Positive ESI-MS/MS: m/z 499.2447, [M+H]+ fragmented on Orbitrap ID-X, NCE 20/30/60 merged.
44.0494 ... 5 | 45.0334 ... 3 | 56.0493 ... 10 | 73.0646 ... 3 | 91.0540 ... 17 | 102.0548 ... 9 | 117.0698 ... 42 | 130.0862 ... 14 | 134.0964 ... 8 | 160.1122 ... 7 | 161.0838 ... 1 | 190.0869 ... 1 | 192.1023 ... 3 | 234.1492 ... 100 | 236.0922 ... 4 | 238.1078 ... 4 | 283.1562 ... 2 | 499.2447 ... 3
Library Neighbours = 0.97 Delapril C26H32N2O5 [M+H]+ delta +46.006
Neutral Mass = 498.2366
Formula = C27H34N2O7
Fragments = 234.1492 C14H20NO2+; 160.1122 C11H14N+; 134.0964 C9H12N+; 130.0862 C6H12NO2+; 117.0698 C9H9+; 102.0548 C4H8NO2+; 91.0540 C7H7+; 56.0493 C3H6N+
Diagnostic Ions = 91.0540 = benzyl/tropylium
Groups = carboxylic acid, ester, amide, methoxy, secondary amine, benzene ring
Smiles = CCOC(=O)C(CCc1ccccc1)NC(C)C(=O)N1Cc2cc(OC)c(OC)cc2CC1C(=O)O
Name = Moexipril
